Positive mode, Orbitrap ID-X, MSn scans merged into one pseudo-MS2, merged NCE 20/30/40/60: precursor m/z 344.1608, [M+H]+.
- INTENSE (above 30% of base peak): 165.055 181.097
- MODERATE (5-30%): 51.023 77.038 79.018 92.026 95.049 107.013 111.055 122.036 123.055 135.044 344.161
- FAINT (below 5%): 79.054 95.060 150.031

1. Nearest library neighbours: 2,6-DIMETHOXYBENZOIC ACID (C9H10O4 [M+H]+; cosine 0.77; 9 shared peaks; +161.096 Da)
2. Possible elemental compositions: C18H21N3O4 (+0.9 ppm), C14H28F2NO2PS (-3.3 ppm), C13H22ClN7O2 (+3.4 ppm), C21H20F3N (-3.7 ppm), C13H30ClN3OS2 (+4.8 ppm); 26 CHNOPSFCl formulas within 5 ppm
3. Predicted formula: C18H21N3O4
4. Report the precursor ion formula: C18H22N3O4+
5. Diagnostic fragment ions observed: 135.044 = methylenedioxybenzyl or methoxybenzoyl, 77.038 = phenyl
6. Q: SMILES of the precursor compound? COc1ccc(C(=O)N2CC(Cn3nc(C)ccc3=O)C2)c(OC)c1
